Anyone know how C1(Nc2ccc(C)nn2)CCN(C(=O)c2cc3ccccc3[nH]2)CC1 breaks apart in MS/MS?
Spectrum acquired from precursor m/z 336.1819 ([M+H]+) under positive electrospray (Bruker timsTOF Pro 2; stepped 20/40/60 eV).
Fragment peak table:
- abundant (over 30%): 336.182 144.045 193.145 219.125
- less abundant (5 to 30%): 110.072 116.050 89.039 130.065 84.081 176.119
- low abundance (up to 5%): 148.088 82.065 122.071
CCS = 182.2
